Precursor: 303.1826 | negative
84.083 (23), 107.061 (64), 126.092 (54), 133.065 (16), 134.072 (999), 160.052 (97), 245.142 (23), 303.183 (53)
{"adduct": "[M-H]-", "neutral_mass": "304.1899", "formula": "C16H24N4O2", "precursor_ion": "C16H23N4O2-", "fragments": "160.052 C8H6N3O-; 134.072 C7H8N3-; 107.061 C6H7N2-", "name": "N-(2-cyclopropylpyrimidin-5-yl)-2,2,6,6-tetramethylmorpholine-4-carboxamide", "smiles": "c1nc(C2CC2)ncc1NC(=O)N1CC(C)(C)OC(C)(C)C1", "instrument": "Bruker timsTOF Pro 2", "collision_energy": "40 eV", "ccs": "182.8"}
